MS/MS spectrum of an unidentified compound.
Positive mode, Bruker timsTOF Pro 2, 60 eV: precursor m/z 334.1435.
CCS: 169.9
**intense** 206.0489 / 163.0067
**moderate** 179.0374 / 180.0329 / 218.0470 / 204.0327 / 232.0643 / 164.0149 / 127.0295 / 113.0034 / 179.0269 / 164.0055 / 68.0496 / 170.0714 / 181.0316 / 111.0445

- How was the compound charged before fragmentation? [M+H]+
- Write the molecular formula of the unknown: C16H20ClN5O
- Compound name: 1-[4-(6-chloro-1,8-naphthyridin-2-yl)piperazin-1-yl]-2-(dimethylamino)ethan-1-one
- Suggested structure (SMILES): CN(C)CC(=O)N1CCN(c2ccc3cc(Cl)cnc3n2)CC1
